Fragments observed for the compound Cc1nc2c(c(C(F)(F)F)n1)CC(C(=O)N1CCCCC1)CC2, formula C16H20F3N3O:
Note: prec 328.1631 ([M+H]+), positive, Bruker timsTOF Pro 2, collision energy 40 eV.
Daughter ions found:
<peaks>
m/z 86.0968: 8 C5H12N+
m/z 112.0761: 7 C6H10NO+
m/z 154.0472: 2
m/z 174.0529: 3 C8H7F3N+
m/z 195.0740: 7
m/z 213.0640: 4 C10H8F3N2+
m/z 215.0796: 100 C10H10F3N2+
m/z 308.1581: 3 C16H20F2N3O+
m/z 328.1649: 7 C16H21F3N3O+
</peaks>
Collision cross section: 173.4
